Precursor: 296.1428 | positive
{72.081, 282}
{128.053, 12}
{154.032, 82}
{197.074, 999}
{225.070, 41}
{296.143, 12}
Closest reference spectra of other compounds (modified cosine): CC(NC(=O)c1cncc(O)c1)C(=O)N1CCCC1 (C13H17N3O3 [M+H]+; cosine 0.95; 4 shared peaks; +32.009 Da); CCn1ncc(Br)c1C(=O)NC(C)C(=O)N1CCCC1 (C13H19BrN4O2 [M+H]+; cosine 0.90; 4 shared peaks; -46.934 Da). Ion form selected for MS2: [M+H]+. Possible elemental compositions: C14H21N3O2S (+0.3 ppm), C12H15F2N7 (-0.6 ppm), C13H23ClFNO3 (+1.6 ppm), C9H22ClN7S (+3.2 ppm), C11H19F2N3O4 (+3.9 ppm); 10 CHNOPSFCl formulas within 5 ppm. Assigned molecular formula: C14H21N3O2S. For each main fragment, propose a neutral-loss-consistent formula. 197.074 C9H13N2OS+; 154.032 C7H8NOS+; 72.081 C4H10N+. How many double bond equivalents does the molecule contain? 6. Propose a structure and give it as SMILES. CC(NC(=O)c1cnc(C(C)C)s1)C(=O)N1CCCC1. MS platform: Orbitrap ID-X. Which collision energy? NCE 30.
